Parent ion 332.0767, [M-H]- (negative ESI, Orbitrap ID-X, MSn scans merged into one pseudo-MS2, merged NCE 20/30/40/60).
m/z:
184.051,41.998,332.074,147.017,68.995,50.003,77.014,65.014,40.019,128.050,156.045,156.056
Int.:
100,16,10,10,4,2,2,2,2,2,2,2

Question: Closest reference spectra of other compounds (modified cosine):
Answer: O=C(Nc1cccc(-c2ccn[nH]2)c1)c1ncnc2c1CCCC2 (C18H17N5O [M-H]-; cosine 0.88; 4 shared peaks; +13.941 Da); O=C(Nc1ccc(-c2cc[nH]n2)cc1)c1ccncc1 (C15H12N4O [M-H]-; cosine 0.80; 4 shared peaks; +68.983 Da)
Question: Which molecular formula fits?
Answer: C15H10F3N5O
Question: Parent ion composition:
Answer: C15H9F3N5O-
Question: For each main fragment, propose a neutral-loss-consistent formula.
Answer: 147.017 C5H2F3N2-, 68.995 CF3-, 41.998 CNO-
Question: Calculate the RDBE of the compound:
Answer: 12
Question: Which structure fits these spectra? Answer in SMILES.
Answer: c1cnc(C(=O)Nc2ccc(-c3ccn[nH]3)cc2)nc1C(F)(F)F
